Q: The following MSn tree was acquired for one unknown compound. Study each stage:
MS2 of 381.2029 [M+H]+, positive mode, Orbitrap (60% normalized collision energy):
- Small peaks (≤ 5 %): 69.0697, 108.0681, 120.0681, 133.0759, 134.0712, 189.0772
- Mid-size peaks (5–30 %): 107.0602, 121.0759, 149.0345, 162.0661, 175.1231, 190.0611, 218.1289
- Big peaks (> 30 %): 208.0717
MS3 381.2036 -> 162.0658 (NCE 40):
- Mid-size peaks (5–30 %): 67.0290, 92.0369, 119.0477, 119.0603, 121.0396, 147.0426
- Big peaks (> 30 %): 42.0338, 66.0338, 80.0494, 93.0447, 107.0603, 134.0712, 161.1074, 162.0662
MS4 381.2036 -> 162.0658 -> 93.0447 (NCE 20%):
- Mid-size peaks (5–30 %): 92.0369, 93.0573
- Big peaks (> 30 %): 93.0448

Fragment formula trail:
C20H25N6O2+ -(C12H17N3O)-> C8H8N3O+ -(C3H3NO)-> C5H5N2+
formula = C20H24N6O2
smiles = Cn1cc(C(=O)NCC2CCN(c3ccncc3)CC2)c(=O)c2cnn(C)c21
name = 1,7-dimethyl-4-oxo-N-{[1-(pyridin-4-yl)piperidin-4-yl]methyl}-1H,4H,7H-pyrazolo[3,4-b]pyridine-5-carboxamide
